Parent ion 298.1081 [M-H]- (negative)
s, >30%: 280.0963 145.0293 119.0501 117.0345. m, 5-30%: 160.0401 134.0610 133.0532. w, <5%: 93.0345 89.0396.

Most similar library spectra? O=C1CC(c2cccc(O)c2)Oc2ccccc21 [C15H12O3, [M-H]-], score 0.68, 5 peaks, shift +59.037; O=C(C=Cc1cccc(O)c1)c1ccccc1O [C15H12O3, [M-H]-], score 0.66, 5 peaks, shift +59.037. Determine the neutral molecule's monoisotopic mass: 299.1158. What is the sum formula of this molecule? C17H17NO4. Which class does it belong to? Hydroxycinnamic acids and derivatives. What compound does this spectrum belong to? N-trans-p-Coumaroyloctopamine. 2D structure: O=C(C=Cc1ccc(O)cc1)NCC(O)c1ccc(O)cc1. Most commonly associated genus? Solanum. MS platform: Orbitrap ID-X, MSn scans merged into one pseudo-MS2. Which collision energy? stepped or merged NCE 20/30/40/60.
